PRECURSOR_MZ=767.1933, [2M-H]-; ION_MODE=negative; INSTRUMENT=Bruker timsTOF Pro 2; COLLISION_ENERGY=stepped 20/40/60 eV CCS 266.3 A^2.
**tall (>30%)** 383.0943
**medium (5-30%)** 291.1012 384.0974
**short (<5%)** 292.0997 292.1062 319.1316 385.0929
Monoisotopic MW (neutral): 384.1005. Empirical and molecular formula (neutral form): C17H16N6O3S. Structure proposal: O=C(Nc1nnc(-c2ccccn2)[nH]1)c1cccc(N2CCCS2(=O)=O)c1.
